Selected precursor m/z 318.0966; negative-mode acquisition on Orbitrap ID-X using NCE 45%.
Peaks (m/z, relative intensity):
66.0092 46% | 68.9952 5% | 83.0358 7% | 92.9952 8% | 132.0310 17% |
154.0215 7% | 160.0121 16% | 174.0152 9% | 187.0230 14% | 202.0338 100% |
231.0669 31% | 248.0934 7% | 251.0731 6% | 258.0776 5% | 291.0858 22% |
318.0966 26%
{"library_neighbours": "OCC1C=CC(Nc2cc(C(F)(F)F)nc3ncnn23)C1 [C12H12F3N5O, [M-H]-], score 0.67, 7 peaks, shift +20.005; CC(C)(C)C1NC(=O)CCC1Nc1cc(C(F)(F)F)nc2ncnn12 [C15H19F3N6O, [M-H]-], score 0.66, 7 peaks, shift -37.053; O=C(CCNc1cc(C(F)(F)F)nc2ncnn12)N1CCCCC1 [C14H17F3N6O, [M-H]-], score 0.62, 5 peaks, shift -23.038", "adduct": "[M-H]-", "candidate_formulas": "C15H12F3N5 (-1.9 ppm), C9H20ClF2N5OS (-2.0 ppm), C12H21N3O3S2 (+4.5 ppm), C9H17ClF3N5O2 (+5.0 ppm); 26 CHNOPSFCl formulas within 5 ppm", "formula": "C15H12F3N5", "precursor_ion": "C15H11F3N5-", "smiles": "FC(F)(F)c1cc(NCC2Cc3ccccc32)n2ncnc2n1"}
